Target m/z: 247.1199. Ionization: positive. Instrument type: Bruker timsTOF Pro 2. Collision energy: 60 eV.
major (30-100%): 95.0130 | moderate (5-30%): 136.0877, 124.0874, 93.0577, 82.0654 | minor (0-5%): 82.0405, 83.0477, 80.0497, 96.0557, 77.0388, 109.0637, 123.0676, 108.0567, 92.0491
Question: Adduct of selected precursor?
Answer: [M+H]+
Question: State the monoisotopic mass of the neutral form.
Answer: 246.1117
Question: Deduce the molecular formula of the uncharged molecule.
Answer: C12H14N4O2
Question: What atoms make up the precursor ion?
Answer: C12H15N4O2+
Question: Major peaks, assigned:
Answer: 136.0877 C7H10N3+; 124.0874 C6H10N3+; 95.0130 C5H3O2+
Question: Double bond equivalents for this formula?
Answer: 8
Question: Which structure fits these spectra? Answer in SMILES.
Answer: O=C(NCc1nnc2n1CCCC2)c1ccco1
Question: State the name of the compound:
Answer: N-({5H,6H,7H,8H-[1,2,4]triazolo[4,3-a]pyridin-3-yl}methyl)furan-2-carboxamide
